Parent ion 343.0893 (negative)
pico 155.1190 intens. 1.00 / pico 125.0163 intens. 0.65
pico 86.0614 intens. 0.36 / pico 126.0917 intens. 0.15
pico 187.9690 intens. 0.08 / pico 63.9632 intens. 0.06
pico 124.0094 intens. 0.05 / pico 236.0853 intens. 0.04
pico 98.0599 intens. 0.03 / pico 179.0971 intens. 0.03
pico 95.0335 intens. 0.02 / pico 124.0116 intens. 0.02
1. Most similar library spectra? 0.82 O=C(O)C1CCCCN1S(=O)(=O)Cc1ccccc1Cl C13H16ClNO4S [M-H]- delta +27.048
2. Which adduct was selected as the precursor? [M-H]-
3. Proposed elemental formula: C15H21ClN2O3S
4. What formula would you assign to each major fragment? 187.9690 C7H5ClO2S-; 155.1190 C8H15N2O-; 126.0917 C7H12NO-; 125.0163 C7H6Cl-; 86.0614 C4H8NO-
5. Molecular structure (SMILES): N1(S(=O)(=O)Cc2ccccc2Cl)CCCC(C(=O)NCC)C1
6. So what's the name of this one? 1-[(2-chlorophenyl)methanesulfonyl]-N-ethylpiperidine-3-carboxamide
7. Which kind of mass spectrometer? Bruker timsTOF Pro 2
8. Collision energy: 40 eV
9. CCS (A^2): 172.7
